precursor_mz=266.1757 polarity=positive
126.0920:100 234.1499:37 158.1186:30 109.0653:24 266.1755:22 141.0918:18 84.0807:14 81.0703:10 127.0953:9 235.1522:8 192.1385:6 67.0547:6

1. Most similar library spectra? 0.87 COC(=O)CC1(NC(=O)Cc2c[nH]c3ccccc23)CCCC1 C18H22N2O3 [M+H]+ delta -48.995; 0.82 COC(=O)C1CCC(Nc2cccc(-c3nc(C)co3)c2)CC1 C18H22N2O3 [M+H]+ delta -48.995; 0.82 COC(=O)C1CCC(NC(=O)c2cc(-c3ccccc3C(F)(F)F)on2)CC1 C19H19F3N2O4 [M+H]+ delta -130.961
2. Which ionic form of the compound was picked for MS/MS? [M+H]+
3. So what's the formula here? C15H23NO3
4. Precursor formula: C15H24NO3+
5. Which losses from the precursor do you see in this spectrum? CH4O (methanol) to 234.1499
6. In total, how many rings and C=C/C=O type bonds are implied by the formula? 5
7. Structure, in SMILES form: COC(=O)CC1(NC(=O)CC2C=CCC2)CCCC1
8. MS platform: Bruker timsTOF Pro 2
9. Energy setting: 20 eV
10. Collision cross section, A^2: 160.2
